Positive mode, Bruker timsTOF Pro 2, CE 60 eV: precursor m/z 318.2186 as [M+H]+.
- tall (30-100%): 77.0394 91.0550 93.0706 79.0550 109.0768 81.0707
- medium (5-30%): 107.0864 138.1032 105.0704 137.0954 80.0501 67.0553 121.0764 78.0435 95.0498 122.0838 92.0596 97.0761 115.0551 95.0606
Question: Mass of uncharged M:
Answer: 317.2103
Question: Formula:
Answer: C18H27N3O2
Question: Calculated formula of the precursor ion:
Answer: C18H28N3O2+
Question: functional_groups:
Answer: amide, alcohol, pyrimidine
Question: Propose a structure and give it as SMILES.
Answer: Cc1cc(CNC(=O)C2CC(O)(C3CCCCC3)C2)nc(C)n1
Question: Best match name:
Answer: 3-cyclohexyl-N-[(2,6-dimethylpyrimidin-4-yl)methyl]-3-hydroxycyclobutane-1-carboxamide
